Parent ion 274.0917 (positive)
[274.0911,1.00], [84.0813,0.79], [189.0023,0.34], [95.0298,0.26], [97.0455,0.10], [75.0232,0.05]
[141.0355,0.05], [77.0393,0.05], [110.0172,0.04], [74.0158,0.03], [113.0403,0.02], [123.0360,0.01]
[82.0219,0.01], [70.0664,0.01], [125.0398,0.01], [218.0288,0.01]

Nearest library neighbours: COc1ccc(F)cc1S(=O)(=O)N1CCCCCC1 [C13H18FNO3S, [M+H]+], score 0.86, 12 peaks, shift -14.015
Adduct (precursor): [M+H]+
Neutral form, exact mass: 273.0835
Formulas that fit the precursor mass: C9H17F2NO4S (-0.8 ppm), C11H15NO7 (-1.6 ppm), C12H16FNO3S (+3.4 ppm); 26 CHNOPSFCl formulas within 10 ppm
Deduce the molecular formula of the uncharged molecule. C12H16FNO3S
Q: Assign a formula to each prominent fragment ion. 189.0023 C7H6FO3S+, 95.0298 C6H4F+, 84.0813 C5H10N+
Output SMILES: COc1ccc(F)cc1S(=O)(=O)N1CCCCC1
Instrument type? Bruker timsTOF Pro 2
Collision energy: 20/40/60 eV combined
Collision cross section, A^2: 151.6
